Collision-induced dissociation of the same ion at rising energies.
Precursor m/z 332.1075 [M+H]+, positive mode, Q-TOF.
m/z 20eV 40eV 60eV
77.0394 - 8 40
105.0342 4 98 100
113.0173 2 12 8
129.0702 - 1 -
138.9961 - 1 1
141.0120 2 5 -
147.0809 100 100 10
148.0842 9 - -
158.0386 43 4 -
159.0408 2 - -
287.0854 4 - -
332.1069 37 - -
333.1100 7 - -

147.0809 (C10H11O+) is most intense at low collision energy but is overtaken by 105.0342 (C7H5O+) at high collision energy.
1. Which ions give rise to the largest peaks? 158.0386 C5H8N3OS+; 147.0809 C10H11O+; 113.0173 C4H5N2S+; 105.0342 C7H5O+; 77.0394 C6H5+
2. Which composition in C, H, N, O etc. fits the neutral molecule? C16H17N3O3S
3. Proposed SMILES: NC(=O)Cc1csc(NC(=O)C2(c3ccccc3)CCCO2)n1
